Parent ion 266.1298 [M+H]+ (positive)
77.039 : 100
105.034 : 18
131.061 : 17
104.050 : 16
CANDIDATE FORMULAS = C13H16FN3O2 (-0.5 ppm), C15H20ClNO (-3.1 ppm), C16H15N3O (+3.8 ppm), C8H16F5N3O (+4.4 ppm), C13H19N3OS (-8.9 ppm); 13 CHNOPSFCl formulas within 10 ppm
FORMULA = C16H15N3O
DIAGNOSTIC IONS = 105.034 = benzoyl, 77.039 = phenyl
GROUPS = amide; benzene ring; imidazole
NAME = N-[(1H-1,3-benzodiazol-2-yl)methyl]-N-methylbenzamide
SMILES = CN(Cc1nc2ccccc2[nH]1)C(=O)c1ccccc1
INSTRUMENT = Bruker timsTOF Pro 2
COLLISION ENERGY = 60 eV
CCS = 164.8
